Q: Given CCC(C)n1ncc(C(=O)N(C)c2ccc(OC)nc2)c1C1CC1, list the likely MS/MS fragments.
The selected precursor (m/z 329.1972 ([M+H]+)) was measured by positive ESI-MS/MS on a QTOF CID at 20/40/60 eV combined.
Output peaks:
m/z | intensidade %
80.050 | 24
107.061 | 23
124.064 | 29
135.056 | 47
137.071 | 25
139.087 | 31
273.135 | 100
329.198 | 82
